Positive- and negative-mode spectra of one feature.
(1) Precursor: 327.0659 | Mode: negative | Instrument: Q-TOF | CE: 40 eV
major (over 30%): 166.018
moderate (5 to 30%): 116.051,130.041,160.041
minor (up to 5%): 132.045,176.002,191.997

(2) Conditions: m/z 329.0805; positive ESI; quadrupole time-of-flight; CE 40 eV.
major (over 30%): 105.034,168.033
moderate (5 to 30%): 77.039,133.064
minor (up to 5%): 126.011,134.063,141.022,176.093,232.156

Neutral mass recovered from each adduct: 328.0732 from 327.0659 as [M-H]-; 328.0732 from 329.0805 as [M+H]+.
Q: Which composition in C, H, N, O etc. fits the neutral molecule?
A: C16H13ClN4O2
Q: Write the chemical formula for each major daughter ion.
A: from the [M-H]- precursor, 166.018 C7H5ClN3-; 160.041 C9H6NO2-; 130.041 C7H4N3-; 116.051 C8H6N-
Q: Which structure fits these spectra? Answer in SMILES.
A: O=C(CNC(=O)c1ccccc1)Nc1n[nH]c2c(Cl)cccc12
Q: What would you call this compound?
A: N-(7-chloro-1H-indazol-3-yl)-2-(phenylformamido)acetamide
